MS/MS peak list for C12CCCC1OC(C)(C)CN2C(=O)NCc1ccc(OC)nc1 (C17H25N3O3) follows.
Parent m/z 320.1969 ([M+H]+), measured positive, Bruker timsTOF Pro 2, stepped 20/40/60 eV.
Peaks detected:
strong (>30%): 165.067 [C8H9N2O2+] 320.198 [C17H26N3O3+]
medium (5-30%): 133.040 [C7H5N2O+] 108.045 [C6H6NO+] 156.139 [C9H18NO+]
weak (<5%): 150.043 [C7H6N2O2+] 105.045 [C6H5N2+] 123.068 [C7H9NO+] 122.061 [C7H8NO+] 106.029 [C6H4NO+]
CCS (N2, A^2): 183.5
